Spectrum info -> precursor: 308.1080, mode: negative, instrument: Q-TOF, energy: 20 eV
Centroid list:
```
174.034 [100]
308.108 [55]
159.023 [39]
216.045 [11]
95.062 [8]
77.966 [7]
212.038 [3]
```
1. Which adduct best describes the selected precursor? [M-H]-
2. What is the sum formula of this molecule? C14H19N3O3S
3. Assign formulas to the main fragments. 216.045 C7H10N3O3S-, 174.034 C5H8N3O2S-, 159.023 C5H7N2O2S-, 95.062 C5H7N2-, 77.966 NO2S-
4. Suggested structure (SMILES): CCn1cc(S(=O)(=O)NC(CO)Cc2ccccc2)cn1
5. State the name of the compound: 1-ethyl-N-(1-hydroxy-3-phenylpropan-2-yl)-1H-pyrazole-4-sulfonamide
